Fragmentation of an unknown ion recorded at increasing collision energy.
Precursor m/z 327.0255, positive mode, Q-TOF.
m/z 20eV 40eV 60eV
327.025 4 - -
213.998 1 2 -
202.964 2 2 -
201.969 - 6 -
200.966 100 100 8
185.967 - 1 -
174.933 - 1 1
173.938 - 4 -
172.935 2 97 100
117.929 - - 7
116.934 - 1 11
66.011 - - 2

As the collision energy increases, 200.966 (C6H6BrN2O+) gives way to 172.935 (C4H2BrN2O+) as the dominant ion.
adduct: [M+H]+
fragments: 200.966 C6H6BrN2O+, 172.935 C4H2BrN2O+
formula: C12H12BrFN4O
smiles: CCn1cc(Br)c(C(=O)N(C)c2ncccc2F)n1
name: 4-bromo-1-ethyl-N-(3-fluoropyridin-2-yl)-N-methyl-1H-pyrazole-3-carboxamide
